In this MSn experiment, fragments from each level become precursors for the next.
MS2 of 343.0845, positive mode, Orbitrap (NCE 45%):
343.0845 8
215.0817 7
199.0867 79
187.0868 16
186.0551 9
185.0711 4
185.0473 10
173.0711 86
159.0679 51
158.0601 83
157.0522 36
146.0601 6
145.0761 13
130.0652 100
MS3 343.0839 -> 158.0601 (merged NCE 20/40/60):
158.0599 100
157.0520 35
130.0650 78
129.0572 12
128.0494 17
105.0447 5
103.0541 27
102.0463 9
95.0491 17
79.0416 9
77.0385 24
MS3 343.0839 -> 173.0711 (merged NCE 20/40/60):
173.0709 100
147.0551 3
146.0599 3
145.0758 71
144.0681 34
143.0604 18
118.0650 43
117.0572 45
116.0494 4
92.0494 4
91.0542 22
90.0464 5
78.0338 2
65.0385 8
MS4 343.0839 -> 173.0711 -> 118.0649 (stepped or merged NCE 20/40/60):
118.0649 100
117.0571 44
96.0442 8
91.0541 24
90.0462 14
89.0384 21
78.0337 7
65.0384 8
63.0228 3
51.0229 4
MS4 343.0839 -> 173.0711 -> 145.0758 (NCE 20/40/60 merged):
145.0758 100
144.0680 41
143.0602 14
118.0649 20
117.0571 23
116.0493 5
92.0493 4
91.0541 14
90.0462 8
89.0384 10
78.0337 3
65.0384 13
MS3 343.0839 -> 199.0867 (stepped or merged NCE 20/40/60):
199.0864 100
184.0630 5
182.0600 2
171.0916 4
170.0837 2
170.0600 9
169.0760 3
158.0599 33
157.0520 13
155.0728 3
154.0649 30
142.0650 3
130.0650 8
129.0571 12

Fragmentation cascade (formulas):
C18H16ClN2O3+ -(C8H8ClNO2)-> C10H8NO+
C18H16ClN2O3+ -(C8H7ClO2)-> C10H9N2O+ -(C2HNO)-> C8H8N+
C18H16ClN2O3+ -(C8H7ClO2)-> C10H9N2O+ -(CO)-> C9H9N2+
C18H16ClN2O3+ -(C6H5ClO2)-> C12H11N2O+
Question: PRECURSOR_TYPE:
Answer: [M+H]+
Question: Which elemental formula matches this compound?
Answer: C18H15ClN2O3
Question: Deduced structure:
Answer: O=C(COc1ccc(Cl)cc1)NCc1cccnc1-c1ccco1
